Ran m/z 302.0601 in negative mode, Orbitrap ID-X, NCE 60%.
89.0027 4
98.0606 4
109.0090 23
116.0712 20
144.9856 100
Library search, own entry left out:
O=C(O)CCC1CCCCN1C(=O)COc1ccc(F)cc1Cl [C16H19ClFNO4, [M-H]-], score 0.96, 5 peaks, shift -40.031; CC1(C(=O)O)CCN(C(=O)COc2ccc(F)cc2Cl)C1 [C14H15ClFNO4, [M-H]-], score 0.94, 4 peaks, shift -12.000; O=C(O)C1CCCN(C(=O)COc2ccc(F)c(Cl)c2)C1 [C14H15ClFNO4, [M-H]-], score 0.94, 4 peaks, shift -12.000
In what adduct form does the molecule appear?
[M-H]-
Candidate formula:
C13H15ClFNO4
Give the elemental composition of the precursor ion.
C13H14ClFNO4-
Peak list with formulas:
116.0712 C5H10NO2-, 109.0090 C6H2FO-, 98.0606 C5H8NO-
What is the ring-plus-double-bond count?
6
Putative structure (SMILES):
CN(CCCC(=O)O)C(=O)COc1ccc(F)cc1Cl
